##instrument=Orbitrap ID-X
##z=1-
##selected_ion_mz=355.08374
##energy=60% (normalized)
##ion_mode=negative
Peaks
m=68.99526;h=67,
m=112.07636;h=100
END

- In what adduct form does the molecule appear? [M+Cl]-
- Proposed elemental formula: C14H16F4N2O2
- Can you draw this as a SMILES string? c1cc(F)cc(NC(=O)N2CCC(C(O)C(F)(F)F)CC2)c1
